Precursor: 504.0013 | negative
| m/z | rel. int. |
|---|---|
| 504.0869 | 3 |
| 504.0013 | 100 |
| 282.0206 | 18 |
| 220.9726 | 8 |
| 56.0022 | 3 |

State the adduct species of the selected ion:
[M-H]-
If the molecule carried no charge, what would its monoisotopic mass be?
505.0102
Candidate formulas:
C12H15ClF3NO15 (+0.7 ppm), C22H11Cl2F6NO2 (+2.9 ppm), C17H12Cl2F3N7O2S (-3.3 ppm), C17H13F2N3O9S2 (+4.8 ppm); 257 CHNOPSFCl formulas within 5 ppm
Formula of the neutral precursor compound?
C17H12Cl2F3N7O2S
Substructures:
amide; pyridine; thiazole; pyrimidine; trifluoromethyl; aryl chloride
Structure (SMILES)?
CC(NC(=O)c1ncnc(N)c1Cl)c1ncc(C(=O)Nc2cc(C(F)(F)F)c(Cl)cn2)s1
Which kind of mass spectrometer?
Orbitrap ID-X
Which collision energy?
NCE 20%
